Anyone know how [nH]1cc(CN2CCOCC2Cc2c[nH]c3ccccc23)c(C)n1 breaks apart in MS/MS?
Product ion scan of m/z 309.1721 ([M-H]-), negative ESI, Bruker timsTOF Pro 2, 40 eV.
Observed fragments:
+++, >30%: 215.1196 [C13H15N2O-]. ++, 5-30%: 142.0662 [C10H8N-] 93.0453 [C5H5N2-] 81.0453 [C4H5N2-] 130.0659 [C9H8N-]. +, <5%: 129.0575 [C9H7N-] 309.1722 [C18H21N4O-] 94.0531 [C5H6N2-] 95.0611 [C5H7N2-].
Collision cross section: 172.9
